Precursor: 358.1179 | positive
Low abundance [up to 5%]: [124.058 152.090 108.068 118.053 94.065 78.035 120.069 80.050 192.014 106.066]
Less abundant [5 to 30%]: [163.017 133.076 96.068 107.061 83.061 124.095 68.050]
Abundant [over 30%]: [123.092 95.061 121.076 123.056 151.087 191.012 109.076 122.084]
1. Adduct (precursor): [M+H]+
2. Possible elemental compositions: C11H21F2N5O2S2 (+0.4 ppm), C16H15F4N3O2 (+1.6 ppm), C10H17F6N3O4 (-4.8 ppm), C12H24ClN3O5S (-5.3 ppm), C14H23ClF2NO3P (+9.5 ppm); 94 CHNOPSFCl formulas within 10 ppm
3. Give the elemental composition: C16H15F4N3O2
4. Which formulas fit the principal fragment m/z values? 191.012 C8H3F4O+; 151.087 C8H11N2O+; 123.092 C7H11N2+; 123.056 C6H7N2O+; 122.084 C7H10N2+; 121.076 C7H9N2+; 109.076 C6H9N2+; 95.061 C5H7N2+
5. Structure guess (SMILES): Cc1c[nH]c(C2(NC(=O)c3cc(C(F)(F)F)ccc3F)CCOC2)n1
6. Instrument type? Bruker timsTOF Pro 2
7. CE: 60 eV
8. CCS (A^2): 180.2
